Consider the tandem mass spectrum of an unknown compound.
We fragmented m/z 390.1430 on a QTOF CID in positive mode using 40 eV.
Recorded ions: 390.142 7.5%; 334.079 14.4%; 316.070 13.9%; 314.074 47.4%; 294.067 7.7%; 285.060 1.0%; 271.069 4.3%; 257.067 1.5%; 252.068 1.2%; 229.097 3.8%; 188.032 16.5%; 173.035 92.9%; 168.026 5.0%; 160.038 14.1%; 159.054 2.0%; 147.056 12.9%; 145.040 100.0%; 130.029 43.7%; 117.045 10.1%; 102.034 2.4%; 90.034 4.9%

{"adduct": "[M+H]+", "neutral_mass": "389.1351", "precursor_ion": "C20H19F3N3O2+", "formula": "C20H18F3N3O2", "rdbe": "12", "groups": "amide; benzene ring; trifluoromethyl", "smiles": "CCCCn1nc(C(=O)Nc2cccc(C(F)(F)F)c2)c2ccccc2c1=O"}
